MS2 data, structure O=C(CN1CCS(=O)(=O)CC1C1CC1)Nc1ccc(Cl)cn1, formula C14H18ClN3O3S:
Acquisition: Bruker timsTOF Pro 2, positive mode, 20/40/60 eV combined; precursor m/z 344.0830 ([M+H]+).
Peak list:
high, >30%: 129.0217 [C5H6ClN2+],141.0217 [C6H6ClN2+],169.0167 [C7H6ClN2O+],188.0743 [C8H14NO2S+],344.0833 [C14H19ClN3O3S+]. mid, 5-30%: 108.0813 [C7H10N+],111.9954 [C5H3ClN+],122.0966 [C8H12N+].
